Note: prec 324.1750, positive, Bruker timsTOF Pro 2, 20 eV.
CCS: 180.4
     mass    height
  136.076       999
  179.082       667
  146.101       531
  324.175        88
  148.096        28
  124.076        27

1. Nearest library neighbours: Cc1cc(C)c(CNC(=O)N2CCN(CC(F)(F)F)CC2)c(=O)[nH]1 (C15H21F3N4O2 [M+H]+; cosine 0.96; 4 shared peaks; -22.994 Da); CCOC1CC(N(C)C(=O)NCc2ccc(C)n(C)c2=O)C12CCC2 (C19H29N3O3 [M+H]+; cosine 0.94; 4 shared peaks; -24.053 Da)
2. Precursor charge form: [M+H]+
3. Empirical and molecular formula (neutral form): C16H25N3O2S
4. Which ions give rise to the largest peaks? 179.082 C9H11N2O2+, 146.101 C7H16NS+, 136.076 C8H10NO+
5. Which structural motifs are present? urea, thioether, pyridine
6. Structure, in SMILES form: Cc1cc(C)c(CNC(=O)N2CCSC(C(C)C)C2)c(=O)[nH]1
